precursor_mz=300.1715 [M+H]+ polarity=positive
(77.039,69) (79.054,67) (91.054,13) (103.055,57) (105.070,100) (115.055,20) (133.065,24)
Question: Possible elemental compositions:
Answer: C12H24F3N3S (-0.3 ppm), C14H22FN3O3 (-1.0 ppm), C17H21N3O2 (+2.8 ppm), C9H26ClN7S (-5.6 ppm), C10H18FN9O (+8.0 ppm); 21 CHNOPSFCl formulas within 10 ppm
Question: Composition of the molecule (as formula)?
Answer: C17H21N3O2
Question: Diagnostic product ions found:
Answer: 91.054 = benzyl/tropylium, 77.039 = phenyl
Question: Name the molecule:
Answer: 1-(2-ethylbenzoyl)-2-(1,2,4-oxadiazol-3-yl)azepane
Question: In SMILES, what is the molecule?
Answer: C(C)c1ccccc1C(=O)N1CCCCCC1c1ncon1
Question: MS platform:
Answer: Bruker timsTOF Pro 2
Question: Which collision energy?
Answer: 60 eV
Question: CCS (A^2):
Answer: 164.9
